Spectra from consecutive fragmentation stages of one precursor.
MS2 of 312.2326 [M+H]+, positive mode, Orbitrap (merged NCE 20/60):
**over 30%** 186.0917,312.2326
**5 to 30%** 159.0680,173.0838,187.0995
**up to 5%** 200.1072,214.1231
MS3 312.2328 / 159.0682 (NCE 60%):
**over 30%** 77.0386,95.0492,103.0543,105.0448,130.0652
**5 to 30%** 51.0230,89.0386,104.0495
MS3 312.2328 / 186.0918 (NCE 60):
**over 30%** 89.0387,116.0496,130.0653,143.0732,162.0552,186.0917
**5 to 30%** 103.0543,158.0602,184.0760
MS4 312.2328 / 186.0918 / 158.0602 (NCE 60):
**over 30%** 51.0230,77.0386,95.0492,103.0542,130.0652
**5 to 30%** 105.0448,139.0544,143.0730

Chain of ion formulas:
C21H30NO+, minus C11H21 gives C10H9NO+
C21H30NO+, minus C9H18 gives C12H12NO+, minus C2H4 gives C10H8NO+
1. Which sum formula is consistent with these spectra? C21H29NO
2. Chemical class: Organoheterocyclic compounds > Quinolines and derivatives > Quinolones and derivatives
3. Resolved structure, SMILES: c1ccc2c(=O)cc(CCCCCC=CCCCC)n(C)c2c1
4. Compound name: (Z)-1-Methyl-2-(undec-6-enyl)quinolin-4(1H)-one
5. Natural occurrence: Tetradium ruticarpum
